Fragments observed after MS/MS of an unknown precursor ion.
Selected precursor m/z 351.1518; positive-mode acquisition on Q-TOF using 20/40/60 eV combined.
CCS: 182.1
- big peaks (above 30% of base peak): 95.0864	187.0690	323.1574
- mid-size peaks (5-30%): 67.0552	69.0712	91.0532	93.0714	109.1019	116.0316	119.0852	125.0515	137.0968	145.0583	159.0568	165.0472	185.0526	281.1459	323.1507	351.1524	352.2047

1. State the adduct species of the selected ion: [M+H-H2O]+
2. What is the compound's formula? C18H22F2N2O4
3. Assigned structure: C1CCCCC(CC(=O)Nc2cc(NC(C)=O)c(F)cc2F)(C(=O)O)C1
